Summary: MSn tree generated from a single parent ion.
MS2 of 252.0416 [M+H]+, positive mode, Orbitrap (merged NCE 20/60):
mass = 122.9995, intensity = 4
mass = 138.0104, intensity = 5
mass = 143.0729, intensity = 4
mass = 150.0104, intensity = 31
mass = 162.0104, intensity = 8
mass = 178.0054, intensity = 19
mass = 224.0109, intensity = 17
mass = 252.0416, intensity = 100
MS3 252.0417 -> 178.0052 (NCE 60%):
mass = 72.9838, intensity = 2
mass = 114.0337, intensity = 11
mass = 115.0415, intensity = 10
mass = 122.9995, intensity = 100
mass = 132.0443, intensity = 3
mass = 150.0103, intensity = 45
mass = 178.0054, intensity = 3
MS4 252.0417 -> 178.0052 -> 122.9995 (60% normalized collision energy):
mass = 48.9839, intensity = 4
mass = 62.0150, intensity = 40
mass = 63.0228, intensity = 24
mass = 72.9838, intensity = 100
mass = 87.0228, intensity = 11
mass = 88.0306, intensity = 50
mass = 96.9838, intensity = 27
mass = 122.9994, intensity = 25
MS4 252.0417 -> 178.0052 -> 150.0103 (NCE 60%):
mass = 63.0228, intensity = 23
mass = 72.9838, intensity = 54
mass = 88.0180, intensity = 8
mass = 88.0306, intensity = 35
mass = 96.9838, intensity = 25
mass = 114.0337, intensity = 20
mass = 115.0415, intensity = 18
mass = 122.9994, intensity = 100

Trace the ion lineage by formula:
C12H11ClNO3+ -(C3H6O2)-> C9H5ClNO+ -(C2HNO)-> C7H4Cl+
C12H11ClNO3+ -(C3H6O2)-> C9H5ClNO+ -(CO)-> C8H5ClN+
{"formula": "C12H10ClNO3", "smiles": "CCn1cc(C(=O)O)c(=O)c2cc(Cl)ccc21"}
